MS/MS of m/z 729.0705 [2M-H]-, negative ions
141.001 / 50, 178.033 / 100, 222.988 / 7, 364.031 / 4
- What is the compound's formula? C16H15NO5S2
- Ion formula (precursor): C32H29N2O10S4-
- SMILES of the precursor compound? O=C(O)C1CCCN1C(=O)c1ccc(S(=O)(=O)c2ccccc2)s1
- MS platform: Bruker timsTOF Pro 2
- Energy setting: 60 eV
- Collision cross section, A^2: 239.0
